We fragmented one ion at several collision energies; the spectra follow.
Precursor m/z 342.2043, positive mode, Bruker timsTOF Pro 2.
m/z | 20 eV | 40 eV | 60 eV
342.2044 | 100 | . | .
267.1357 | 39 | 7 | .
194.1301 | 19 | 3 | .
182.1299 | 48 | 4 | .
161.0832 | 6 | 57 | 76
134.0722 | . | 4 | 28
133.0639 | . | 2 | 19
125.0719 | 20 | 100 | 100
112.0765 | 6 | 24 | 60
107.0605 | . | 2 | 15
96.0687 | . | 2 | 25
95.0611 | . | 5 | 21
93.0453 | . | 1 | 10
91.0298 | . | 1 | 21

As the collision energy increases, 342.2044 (C17H24N7O+) gives way to 125.0719 (C6H9N2O+) as the dominant ion.
Adduct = [M+H]+
Fragments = 267.1357 C14H15N6+, 194.1301 C10H16N3O+, 182.1299 C9H16N3O+, 161.0832 C8H9N4+, 134.0722 C7H8N3+, 125.0719 C6H9N2O+, 112.0765 C6H10NO+, 107.0605 C6H7N2+
Formula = C17H23N7O
Smiles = Cc1nnc(NCC2OCCN(C)C2c2ccnn2C)c(C#N)c1C
